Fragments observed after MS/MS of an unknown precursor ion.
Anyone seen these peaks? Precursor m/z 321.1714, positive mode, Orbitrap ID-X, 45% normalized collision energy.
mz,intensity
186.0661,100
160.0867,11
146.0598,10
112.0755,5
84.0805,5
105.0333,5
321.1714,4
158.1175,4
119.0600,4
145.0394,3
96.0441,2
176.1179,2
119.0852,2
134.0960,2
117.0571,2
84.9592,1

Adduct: [M+H]+
Formula: C19H20N4O
Smiles: c1ccnc(-n2ncc(C(=O)Nc3c(C)cc(C)cc3C)c2C)c1
